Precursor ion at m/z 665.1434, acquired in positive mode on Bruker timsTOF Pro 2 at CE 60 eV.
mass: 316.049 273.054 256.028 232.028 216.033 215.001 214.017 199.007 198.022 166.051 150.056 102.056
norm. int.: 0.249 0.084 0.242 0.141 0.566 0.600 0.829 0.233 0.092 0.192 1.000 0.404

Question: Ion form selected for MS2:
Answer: [2M+H]+
Question: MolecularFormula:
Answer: C12H16N2O7S
Question: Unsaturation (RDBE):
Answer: 6
Question: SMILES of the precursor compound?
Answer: COC(=O)C(CO)NS(=O)(=O)c1ccc(OC)c(C(N)=O)c1
